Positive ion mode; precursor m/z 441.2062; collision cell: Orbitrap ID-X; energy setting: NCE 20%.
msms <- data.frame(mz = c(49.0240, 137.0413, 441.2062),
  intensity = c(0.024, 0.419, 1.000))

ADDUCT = [M+H]+
NEUTRAL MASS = 440.1994
FORMULA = C22H28N6O2S
SMILES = CSc1ccc(CNC(=O)Cn2nc3c(N4CC(C)CC(C)C4)nccn3c2=O)cc1
